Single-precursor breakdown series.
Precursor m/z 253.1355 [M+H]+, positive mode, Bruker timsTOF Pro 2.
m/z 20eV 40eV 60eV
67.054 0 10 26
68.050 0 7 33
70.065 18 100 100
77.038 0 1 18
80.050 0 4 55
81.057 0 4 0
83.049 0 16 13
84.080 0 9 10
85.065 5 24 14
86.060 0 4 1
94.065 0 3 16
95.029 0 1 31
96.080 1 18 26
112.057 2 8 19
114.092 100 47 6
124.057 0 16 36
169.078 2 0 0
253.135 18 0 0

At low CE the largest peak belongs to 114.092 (C6H12NO+); by high CE, 70.065 (C4H8N+) is largest.
- Assign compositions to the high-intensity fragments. 124.057 C7H7FN+, 114.092 C6H12NO+, 112.057 C6H7FN+, 96.080 C6H10N+, 95.029 C6H4F+, 94.065 C6H8N+, 85.065 C5H9O+, 83.049 C5H7O+
- Which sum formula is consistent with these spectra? C13H17FN2O2
- What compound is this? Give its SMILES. O=C(CNCC1CCCO1)Nc1ccc(F)cc1
